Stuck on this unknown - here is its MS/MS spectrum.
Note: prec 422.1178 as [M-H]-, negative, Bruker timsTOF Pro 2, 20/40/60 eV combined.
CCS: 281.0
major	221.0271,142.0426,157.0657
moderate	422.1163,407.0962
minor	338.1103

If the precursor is [M-H]-, then M = 422.1178 + 1.0073 = 423.1251 Da.
Formula: C22H21N3O4S, -0.5 ppm, RDBE 14 (one of 198 candidates at 10 ppm).
Fragment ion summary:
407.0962 C21H17N3O4S-, loss of a methyl radical (CH3)
221.0271 C11H9O3S-, loss of C11H11N3O
157.0657 C11H9O-, loss of C11H11N3O3S
Taken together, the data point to COc1ccc(S(=O)(=O)Nc2c(C)n(C)n(-c3ccccc3)c2=O)c2ccccc12 (C22H21N3O4S).
